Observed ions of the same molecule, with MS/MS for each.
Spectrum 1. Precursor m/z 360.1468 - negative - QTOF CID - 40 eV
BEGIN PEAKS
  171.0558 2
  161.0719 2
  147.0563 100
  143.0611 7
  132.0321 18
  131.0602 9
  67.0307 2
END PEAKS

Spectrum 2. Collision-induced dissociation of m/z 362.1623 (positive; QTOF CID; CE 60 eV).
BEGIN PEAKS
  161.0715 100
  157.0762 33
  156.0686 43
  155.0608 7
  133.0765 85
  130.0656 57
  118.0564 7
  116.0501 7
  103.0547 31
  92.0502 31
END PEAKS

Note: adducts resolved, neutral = 361.1541 from 360.1468 as [M-H]-, 361.1550 from 362.1623 as [M+H]+.
FORMULA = C20H19N5O2
FRAGMENTS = from the [M+H]+ precursor, 161.0715 C9H9N2O+; 157.0762 C10H9N2+; 156.0686 C10H8N2+; 133.0765 C8H9N2+; 130.0656 C9H8N+
SMILES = Cn1c(=O)n(CC(=O)NCc2ccccc2-n2ccnc2)c2ccccc21
